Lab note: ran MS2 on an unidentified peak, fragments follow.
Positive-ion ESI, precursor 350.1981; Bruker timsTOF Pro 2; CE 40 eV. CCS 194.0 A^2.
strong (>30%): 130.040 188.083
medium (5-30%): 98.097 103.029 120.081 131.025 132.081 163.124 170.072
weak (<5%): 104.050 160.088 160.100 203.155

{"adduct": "[M+H]+", "neutral_mass": "349.1903", "precursor_ion": "C20H24N5O+", "fragments": "188.083 C10H10N3O+, 170.072 C10H8N3+, 131.025 C7H3N2O+, 130.040 C7H4N3+, 103.029 C6H3N2+", "formula": "C20H23N5O", "rdbe": "12", "groups": "amide, tertiary amine, aniline nitrogen, nitrile, benzene ring, pyridine, piperazine", "smiles": "CC(CN1CCN(c2ccccc2)CC1)NC(=O)c1ccc(C#N)cn1"}
